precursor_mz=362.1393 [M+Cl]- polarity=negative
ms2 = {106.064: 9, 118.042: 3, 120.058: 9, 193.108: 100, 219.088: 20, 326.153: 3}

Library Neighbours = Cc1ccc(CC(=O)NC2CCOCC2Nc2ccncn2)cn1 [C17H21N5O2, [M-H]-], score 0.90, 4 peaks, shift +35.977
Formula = C17H21N5O2
Fragments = 219.088 C10H11N4O2-, 193.108 C9H13N4O-, 118.042 C6H4N3-, 106.064 C7H8N-
Name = 2-(2-methylpyridin-3-yl)-N-[(3S,4S)-3-[(pyrimidin-4-yl)amino]oxan-4-yl]acetamide
Smiles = Cc1ncccc1CC(=O)NC1CCOCC1Nc1ccncn1
Instrument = Bruker timsTOF Pro 2
Collision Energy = 40 eV
Ccs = 184.8
